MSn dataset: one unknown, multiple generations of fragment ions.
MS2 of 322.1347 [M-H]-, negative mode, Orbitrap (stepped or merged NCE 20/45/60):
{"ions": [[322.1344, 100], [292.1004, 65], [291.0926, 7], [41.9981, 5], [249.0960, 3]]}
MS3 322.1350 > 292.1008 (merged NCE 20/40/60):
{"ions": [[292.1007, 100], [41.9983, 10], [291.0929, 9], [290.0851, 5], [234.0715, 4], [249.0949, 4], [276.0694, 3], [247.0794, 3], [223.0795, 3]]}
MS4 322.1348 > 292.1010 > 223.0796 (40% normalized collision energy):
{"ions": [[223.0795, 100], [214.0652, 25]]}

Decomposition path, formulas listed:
C19H17FN3O- -(CH4N)-> C18H13FN2O- -(C3H3NO)-> C15H10FN-
FORMULA: C19H18FN3O
CLASS: Organoheterocyclic compounds > Indoles and derivatives > Indoles
SMILES: CNCc1ccc(-c2[nH]c3cc(F)cc4c3c2CCNC4=O)cc1
NAME: Rucaparib
